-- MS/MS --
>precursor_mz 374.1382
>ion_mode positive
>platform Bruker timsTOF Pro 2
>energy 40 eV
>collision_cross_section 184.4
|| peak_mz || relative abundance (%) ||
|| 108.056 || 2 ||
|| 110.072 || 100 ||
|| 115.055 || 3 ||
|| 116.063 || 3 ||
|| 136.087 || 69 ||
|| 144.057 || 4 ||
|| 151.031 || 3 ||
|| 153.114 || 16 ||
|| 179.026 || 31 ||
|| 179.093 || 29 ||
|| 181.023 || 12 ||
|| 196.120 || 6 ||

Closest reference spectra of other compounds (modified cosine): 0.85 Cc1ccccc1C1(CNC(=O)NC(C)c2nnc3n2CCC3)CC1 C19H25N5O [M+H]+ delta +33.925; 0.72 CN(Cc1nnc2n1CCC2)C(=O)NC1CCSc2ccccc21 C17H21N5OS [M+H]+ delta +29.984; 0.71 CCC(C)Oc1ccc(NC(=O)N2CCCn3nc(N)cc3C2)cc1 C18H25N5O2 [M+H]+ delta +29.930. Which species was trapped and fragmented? [M+H]+. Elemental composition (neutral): C18H20ClN5O2. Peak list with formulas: 179.093 C8H11N4O+; 179.026 C10H8ClO+; 153.114 C7H13N4+; 136.087 C7H10N3+; 110.072 C5H8N3+. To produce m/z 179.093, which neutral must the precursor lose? C10H10ClNO. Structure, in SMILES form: CC(NC(=O)NC(C)c1nnc2n1CCC2)c1cc2cc(Cl)ccc2o1.
